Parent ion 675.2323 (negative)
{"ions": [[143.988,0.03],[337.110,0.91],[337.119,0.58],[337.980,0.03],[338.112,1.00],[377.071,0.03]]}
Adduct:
[2M-H]-
Empirical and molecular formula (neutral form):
C18H18N4OS
Proposed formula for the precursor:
C36H35N8O2S2-
Instrument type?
Bruker timsTOF Pro 2
Energy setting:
40 eV
Collision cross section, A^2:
243.5
